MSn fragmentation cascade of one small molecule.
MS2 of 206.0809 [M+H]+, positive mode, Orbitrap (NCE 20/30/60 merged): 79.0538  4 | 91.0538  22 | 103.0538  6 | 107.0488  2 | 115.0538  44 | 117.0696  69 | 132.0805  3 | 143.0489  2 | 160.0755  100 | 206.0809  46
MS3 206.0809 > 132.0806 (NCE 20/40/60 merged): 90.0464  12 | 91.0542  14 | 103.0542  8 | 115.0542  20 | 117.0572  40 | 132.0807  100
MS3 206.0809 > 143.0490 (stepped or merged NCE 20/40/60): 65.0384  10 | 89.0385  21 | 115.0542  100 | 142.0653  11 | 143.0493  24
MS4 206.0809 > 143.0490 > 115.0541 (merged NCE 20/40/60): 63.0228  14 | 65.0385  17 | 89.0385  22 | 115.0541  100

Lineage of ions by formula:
C11H12NO3+ -(C2H2O3)-> C9H10N+
C11H12NO3+ -(CH5NO2)-> C10H7O+ -(CO)-> C9H7+
- MolecularFormula: C11H11NO3
- Connectivity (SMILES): O=C1CC(C(=O)O)(c2ccccc2)CN1
